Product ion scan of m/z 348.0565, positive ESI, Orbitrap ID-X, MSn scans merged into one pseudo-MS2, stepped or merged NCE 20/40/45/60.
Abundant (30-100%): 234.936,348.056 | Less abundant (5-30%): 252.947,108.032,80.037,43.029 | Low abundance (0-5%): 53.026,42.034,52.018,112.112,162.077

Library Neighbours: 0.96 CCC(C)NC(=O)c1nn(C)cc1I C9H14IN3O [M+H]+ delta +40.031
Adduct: [M+H]+
Formula: C16H14ClN3O2S
Groups: amide; benzene ring; aryl chloride
Smiles: c12ccc(Cl)c(NC(=O)COc3ccc(C)c(C)c3)c1nsn2
